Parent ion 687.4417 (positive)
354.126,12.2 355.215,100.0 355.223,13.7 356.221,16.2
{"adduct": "[2M+Na]+", "neutral_mass": "332.2264", "formula": "C20H29FN2O", "fragments": "355.215 C20H29FN2NaO+", "instrument": "Bruker timsTOF Pro 2", "collision_energy": "20/40/60 eV combined", "ccs": "281.6"}
